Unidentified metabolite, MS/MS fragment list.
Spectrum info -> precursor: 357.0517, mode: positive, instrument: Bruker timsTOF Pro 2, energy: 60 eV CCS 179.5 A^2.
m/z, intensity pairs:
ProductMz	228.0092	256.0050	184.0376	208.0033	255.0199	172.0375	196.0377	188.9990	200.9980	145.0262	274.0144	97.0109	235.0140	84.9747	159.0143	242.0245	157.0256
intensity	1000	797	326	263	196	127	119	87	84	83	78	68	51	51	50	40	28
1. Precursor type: [M+H]+
2. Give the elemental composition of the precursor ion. C15H12F3N2O3S+
3. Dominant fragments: 256.0050 C11H5F3NOS+; 255.0199 C11H6F3N2S+; 145.0262 C7H4F3+
4. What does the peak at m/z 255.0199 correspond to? C11H6F3N2S+
5. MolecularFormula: C15H11F3N2O3S
6. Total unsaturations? 10
7. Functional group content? carboxylic acid; amide; benzene ring; thiazole; trifluoromethyl
8. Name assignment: 1-{2-[3-(trifluoromethyl)phenyl]-1,3-thiazole-4-amido}cyclopropane-1-carboxylic acid
9. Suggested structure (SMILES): OC(=O)C1(NC(=O)c2csc(-c3cccc(C(F)(F)F)c3)n2)CC1
